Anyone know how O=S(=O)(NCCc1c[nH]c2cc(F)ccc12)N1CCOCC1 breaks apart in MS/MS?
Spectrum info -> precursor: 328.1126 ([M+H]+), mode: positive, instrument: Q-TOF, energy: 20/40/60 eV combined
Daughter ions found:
strong (>30%): 162.0720 [C10H9FN+]
medium (5-30%): 115.0550 135.0612 148.0564 [C9H7FN+] 161.0639
weak (<5%): 88.0759 [C4H10NO+] 109.0455 [C7H6F+] 133.0453 [C9H6F+] 135.0488 142.0657 145.0458 [C10H6F+] 146.0403 [C9H5FN+] 177.0832 [C10H10FN2+] 241.0438 [C10H10FN2O2S+]
